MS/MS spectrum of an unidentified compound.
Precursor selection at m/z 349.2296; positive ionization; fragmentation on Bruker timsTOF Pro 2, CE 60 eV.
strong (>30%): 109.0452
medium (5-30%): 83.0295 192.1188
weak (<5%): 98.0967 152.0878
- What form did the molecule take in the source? [M+H]+
- What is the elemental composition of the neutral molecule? C20H29FN2O2
- Predicted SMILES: C1CC(C(=O)N2CCCC(OC)CC2)CN(Cc2cccc(F)c2)C1
